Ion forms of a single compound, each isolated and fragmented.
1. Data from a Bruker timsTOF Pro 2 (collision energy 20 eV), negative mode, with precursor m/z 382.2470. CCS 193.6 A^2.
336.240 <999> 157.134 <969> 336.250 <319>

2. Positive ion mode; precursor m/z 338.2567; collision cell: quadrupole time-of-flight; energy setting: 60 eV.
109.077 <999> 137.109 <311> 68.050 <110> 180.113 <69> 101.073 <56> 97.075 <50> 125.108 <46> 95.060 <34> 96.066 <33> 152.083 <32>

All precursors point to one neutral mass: 337.2488 from 382.2470 as [M+HCOO]-; 337.2494 from 338.2567 as [M+H]+.
{"formula": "C17H31N5O2", "fragments": "from the [M+H]+ precursor, 137.109 C8H13N2+, 109.077 C6H9N2+, 101.073 C4H9N2O+, 97.075 C5H9N2+, 68.050 C4H6N+", "smiles": "CCN(CC(=O)NC(C)(C)C)C(=O)NCc1c(C)nn(CC)c1C"}
